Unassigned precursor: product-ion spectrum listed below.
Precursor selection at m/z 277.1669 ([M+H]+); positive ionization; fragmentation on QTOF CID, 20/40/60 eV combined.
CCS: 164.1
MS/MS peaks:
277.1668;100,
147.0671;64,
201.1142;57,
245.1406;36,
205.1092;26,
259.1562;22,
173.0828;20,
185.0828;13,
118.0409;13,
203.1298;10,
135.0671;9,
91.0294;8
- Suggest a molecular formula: C14H20N4O2
- Connectivity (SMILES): COCC1CN(c2nc(C)cc(C#N)n2)CC(C)(C)O1
